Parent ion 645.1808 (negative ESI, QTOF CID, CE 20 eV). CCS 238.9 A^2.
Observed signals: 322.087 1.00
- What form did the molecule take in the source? [2M-H]-
- Best-fit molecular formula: C14H17N3O4S
